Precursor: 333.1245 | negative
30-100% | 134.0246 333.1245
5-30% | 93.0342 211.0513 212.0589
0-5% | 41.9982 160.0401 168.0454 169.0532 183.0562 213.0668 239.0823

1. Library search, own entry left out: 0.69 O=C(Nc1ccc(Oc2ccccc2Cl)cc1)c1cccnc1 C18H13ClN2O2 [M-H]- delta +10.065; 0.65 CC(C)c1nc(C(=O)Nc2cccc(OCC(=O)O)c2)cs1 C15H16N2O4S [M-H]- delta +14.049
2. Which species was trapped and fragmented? [M-H]-
3. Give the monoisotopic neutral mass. 334.1317
4. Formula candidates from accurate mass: C20H18N2O3 (+0.1 ppm), C13H24ClN4O2P (-2.3 ppm), C18H23O4P (-4.8 ppm); 31 CHNOPSFCl formulas within 5 ppm
5. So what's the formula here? C20H18N2O3
6. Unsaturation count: 13
7. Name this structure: N-[3-(2-phenoxyethoxy)phenyl]nicotinamide
8. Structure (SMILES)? O=C(Nc1cccc(OCCOc2ccccc2)c1)c1cccnc1
9. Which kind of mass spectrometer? Orbitrap ID-X
10. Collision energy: stepped or merged NCE 20/45/60
